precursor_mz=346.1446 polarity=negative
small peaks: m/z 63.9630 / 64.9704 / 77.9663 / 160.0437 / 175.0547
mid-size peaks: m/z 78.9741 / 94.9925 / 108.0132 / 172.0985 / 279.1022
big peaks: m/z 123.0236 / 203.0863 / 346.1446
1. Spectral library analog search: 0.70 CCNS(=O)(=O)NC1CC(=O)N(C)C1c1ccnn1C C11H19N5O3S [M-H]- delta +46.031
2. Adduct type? [M-H]-
3. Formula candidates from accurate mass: C14H25N3O5S (+1.1 ppm), C9H26ClN7O3S (+3.6 ppm), C10H25N3O10 (-6.1 ppm); 61 CHNOPSFCl formulas within 10 ppm
4. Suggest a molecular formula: C14H25N3O5S
5. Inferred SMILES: CCN(CC(C)C#N)S(=O)(=O)N1CCC(COC)(C(=O)O)CC1
6. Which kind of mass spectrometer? Bruker timsTOF Pro 2
7. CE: 20/40/60 eV combined
8. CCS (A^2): 176.3
